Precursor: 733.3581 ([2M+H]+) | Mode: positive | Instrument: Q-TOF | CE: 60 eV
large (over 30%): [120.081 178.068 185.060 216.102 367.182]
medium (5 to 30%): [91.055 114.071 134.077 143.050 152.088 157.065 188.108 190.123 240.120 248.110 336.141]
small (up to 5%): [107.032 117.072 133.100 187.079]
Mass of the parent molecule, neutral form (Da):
366.1755
Give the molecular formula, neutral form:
C19H24F2N2O3
Key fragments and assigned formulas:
216.102 C13H14NO2+; 190.123 C12H16NO+; 185.060 C12H9O2+; 178.068 C7H10F2NO2+; 120.081 C8H10N+
What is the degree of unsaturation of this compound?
8
Functional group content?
amide, lactam, alcohol, benzene ring, piperidine
Give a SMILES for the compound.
CN1C(=O)CCC(C(=O)N2CCC(O)(C(F)F)CC2)C1c1ccccc1
